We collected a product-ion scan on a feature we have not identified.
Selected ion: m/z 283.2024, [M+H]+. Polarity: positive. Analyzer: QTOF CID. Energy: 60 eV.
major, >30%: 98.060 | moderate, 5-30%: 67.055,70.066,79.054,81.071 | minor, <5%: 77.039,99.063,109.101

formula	C15H26N2O3
smiles	CC1(C)CCCC1(O)CNC(=O)CC1CCCC(=O)N1
